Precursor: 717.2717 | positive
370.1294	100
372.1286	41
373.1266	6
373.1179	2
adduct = [2M+Na]+
formula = C18H22ClN3O2
precursor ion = C36H44Cl2N6NaO4+
rdbe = 9
instrument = Bruker timsTOF Pro 2
collision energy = 20 eV
ccs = 255.8
